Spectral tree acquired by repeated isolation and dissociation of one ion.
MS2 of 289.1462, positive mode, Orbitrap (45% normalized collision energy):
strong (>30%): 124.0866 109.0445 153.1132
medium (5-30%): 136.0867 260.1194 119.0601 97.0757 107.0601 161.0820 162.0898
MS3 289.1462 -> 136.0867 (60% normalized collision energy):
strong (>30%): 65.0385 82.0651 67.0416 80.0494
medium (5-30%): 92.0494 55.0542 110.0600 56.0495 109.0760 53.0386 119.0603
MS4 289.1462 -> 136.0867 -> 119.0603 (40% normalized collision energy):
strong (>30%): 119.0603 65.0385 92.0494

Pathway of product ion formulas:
C15H18FN4O+ -(C8H8FNO)-> C7H10N3+ -(H3N)-> C7H7N2+
- What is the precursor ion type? [M+H]+
- What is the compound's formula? C15H17FN4O
- Please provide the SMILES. O=C(Cc1cccc(F)c1)Nc1cn[nH]c1C1CCNC1
